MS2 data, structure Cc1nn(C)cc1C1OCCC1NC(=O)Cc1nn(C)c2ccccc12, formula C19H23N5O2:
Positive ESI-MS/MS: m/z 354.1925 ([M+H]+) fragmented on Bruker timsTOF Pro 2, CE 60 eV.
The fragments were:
(91.055,17) / (109.077,18) / (117.058,7) / (118.066,24) / (123.092,8) / (132.069,7) / (145.077,100) / (147.093,6)
CCS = 186.4
